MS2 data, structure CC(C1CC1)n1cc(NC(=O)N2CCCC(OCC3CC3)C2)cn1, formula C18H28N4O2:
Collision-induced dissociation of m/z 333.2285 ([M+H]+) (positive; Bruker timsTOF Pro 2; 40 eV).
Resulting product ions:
69.0703=7.4 (C5H9+)
84.0812=100.0 (C5H10N+)
102.0917=25.3 (C5H12NO+)
110.0354=24.0 (C4H4N3O+)
110.0603=4.1 (C6H8NO+)
110.0972=3.4 (C7H12N+)
114.0920=2.1 (C6H12NO+)
122.0352=14.9 (C5H4N3O+)
128.0708=7.8 (C6H10NO2+)
136.0511=2.6 (C6H6N3O+)
138.1282=7.3 (C9H16N+)
164.0823=25.1 (C8H10N3O+)
178.0976=7.0 (C9H12N3O+)
193.1086=10.1 (C9H13N4O+)
211.1196=28.8 (C9H15N4O2+)
